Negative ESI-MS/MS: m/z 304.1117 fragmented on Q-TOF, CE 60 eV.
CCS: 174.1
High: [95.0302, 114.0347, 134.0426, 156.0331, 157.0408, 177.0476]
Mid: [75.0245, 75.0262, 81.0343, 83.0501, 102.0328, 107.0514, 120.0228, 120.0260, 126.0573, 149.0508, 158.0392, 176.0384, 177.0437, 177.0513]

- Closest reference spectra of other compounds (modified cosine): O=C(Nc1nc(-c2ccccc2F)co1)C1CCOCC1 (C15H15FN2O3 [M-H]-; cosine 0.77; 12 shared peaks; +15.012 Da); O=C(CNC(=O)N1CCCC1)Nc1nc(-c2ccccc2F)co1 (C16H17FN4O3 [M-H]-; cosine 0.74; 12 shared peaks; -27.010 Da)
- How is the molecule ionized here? [M-H]-
- Formula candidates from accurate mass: C9H22Cl2FN5O (+1.4 ppm), C10H19F4N3OS (+1.6 ppm), C15H16FN3O3 (+4.6 ppm), C11H22ClF2NO4 (-5.1 ppm), C13H18F3N3S (+5.3 ppm); 40 CHNOPSFCl formulas within 10 ppm
- What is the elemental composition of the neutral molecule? C15H16FN3O3
- Structure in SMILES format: NC(=O)CCCCC(=O)Nc1nc(-c2ccccc2F)co1
